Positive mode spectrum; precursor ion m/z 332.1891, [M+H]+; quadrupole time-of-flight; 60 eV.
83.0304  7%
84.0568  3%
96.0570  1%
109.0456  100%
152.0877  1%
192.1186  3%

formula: C17H22FN5O
smiles: Cn1cnnc1CNC(=O)C1CCCN(Cc2cccc(F)c2)C1
